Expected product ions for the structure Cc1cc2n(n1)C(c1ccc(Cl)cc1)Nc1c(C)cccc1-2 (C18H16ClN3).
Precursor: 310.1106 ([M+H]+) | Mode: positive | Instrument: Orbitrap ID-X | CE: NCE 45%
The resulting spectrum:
125.0150	41	C7H6Cl+
171.0917	15	C11H11N2+
184.0870	19	C11H10N3+
185.0947	18	C11H11N3+
198.1025	100	C12H12N3+
269.0842	13
293.0839	14	C18H14ClN2+
310.1109	73	C18H17ClN3+
